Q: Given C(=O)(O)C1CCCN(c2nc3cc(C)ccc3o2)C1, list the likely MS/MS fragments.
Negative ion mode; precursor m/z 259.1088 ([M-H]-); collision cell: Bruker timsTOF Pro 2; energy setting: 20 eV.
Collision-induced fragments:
Moderate (5–30 %): [146.048 [C8H6N2O-], 147.056 [C8H7N2O-], 259.110 [C14H15N2O3-]]
Major (> 30 %): [215.119 [C13H15N2O-]]
